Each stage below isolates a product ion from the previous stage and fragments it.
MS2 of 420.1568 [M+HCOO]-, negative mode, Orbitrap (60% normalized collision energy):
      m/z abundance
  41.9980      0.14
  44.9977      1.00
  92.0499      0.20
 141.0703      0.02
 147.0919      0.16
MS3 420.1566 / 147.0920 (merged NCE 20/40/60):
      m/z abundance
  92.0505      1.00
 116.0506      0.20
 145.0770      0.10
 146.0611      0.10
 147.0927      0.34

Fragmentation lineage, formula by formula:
C23H22N3O5-, minus C14H11NO5 gives C9H11N2-
What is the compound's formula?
C22H21N3O3
Structure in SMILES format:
O=C(NCc1cccc2ccccc12)NCC1CN(c2ccccc2)C(=O)O1
